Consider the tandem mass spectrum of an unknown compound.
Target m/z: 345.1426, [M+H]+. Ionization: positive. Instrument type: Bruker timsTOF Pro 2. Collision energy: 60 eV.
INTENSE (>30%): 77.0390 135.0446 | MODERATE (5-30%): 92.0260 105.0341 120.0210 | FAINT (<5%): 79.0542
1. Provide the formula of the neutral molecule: C16H19F3N2O3
2. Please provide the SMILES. COc1ccccc1C(=O)N1CC(NC(C)=O)CCC1C(F)(F)F
